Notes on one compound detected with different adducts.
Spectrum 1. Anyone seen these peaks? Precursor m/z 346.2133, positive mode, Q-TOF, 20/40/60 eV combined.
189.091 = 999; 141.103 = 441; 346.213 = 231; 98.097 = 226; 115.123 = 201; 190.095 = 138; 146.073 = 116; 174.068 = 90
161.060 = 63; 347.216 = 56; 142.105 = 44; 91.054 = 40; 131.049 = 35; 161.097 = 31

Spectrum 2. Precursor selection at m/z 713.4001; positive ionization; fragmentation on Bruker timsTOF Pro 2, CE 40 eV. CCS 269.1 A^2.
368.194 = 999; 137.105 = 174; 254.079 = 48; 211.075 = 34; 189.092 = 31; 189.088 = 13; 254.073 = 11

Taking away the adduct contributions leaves 345.2060 from 346.2133 as [M+H]+, 345.2054 from 713.4001 as [2M+Na]+.
1. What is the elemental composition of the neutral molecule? C19H27N3O3
2. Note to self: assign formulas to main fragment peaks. from the [M+H]+ precursor, 189.091 C12H13O2+; 161.060 C10H9O2+; 141.103 C7H13N2O+; 115.123 C6H15N2+; 98.097 C6H12N+
3. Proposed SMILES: COc1ccc2oc(C(C)NC(=O)NC3CCN(C)CC3)c(C)c2c1
